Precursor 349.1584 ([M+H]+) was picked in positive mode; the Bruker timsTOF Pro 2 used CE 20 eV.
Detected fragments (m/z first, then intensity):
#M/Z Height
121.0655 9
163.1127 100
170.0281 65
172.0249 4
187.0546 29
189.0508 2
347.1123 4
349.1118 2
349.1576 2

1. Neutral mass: 348.1508
2. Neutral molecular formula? C18H24N2O3S
3. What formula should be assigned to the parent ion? C18H25N2O3S+
4. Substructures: amide; benzene ring; thiazole
5. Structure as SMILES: Cc1csc(=O)n1CCC(=O)NC(C)c1cccc(OC(C)C)c1
